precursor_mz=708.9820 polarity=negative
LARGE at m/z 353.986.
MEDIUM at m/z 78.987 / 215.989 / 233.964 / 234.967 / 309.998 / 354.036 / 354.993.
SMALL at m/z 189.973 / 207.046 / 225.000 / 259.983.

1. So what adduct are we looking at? [2M-H]-
2. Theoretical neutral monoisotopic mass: 354.9951
3. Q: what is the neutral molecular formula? C11H14ClNO6S2
4. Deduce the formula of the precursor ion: C22H27Cl2N2O12S4-
5. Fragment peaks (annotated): 309.998 C10H13ClNO4S2-; 233.964 C7H5ClNO4S-; 215.989 C8H7ClNO2S-; 189.973 C6H5ClNO2S-; 78.987 CH3O2S-
6. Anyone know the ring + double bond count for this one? 5
7. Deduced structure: C(C(C)NS(=O)(=O)c1cc(Cl)cc(C(=O)O)c1)S(C)(=O)=O
8. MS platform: Bruker timsTOF Pro 2
9. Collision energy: 40 eV
10. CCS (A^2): 238.6
